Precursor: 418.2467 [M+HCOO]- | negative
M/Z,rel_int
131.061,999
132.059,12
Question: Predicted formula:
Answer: C20H31N5O2
Question: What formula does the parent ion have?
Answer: C21H32N5O4-
Question: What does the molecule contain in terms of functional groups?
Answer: alcohol, tertiary amine, urea, benzene ring, piperazine, imidazole
Question: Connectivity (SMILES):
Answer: Cc1nc2ccccc2n1CCNC(=O)N1CCN(CC(C)(C)O)C(C)C1
Question: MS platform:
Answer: Bruker timsTOF Pro 2
Question: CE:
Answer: 60 eV
Question: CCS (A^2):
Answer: 207.7
